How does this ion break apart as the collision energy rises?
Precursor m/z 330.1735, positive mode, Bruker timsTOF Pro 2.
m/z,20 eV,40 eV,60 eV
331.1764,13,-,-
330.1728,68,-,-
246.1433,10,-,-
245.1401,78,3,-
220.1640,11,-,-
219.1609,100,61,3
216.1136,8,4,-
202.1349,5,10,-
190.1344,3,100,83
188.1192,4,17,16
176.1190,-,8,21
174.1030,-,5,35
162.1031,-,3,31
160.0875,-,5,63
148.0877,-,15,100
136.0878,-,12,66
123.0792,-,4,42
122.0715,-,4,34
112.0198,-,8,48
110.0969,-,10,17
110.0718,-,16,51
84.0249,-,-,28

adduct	[M+H]+
fragments	245.1401 C13H17N4O+, 219.1609 C12H19N4+, 190.1344 C11H16N3+, 174.1030 C10H12N3+, 162.1031 C9H12N3+, 160.0875 C9H10N3+, 123.0792 C8H11O+, 122.0715 C6H8N3+
formula	C17H20FN5O
smiles	O=C(c1cc(F)c[nH]1)N1CC(c2nc(C3CC3)n[nH]2)C(C2CC2)C1
name	3-cyclopropyl-5-[(3R,4R)-4-cyclopropyl-1-(4-fluoro-1H-pyrrole-2-carbonyl)pyrrolidin-3-yl]-1H-1,2,4-triazole
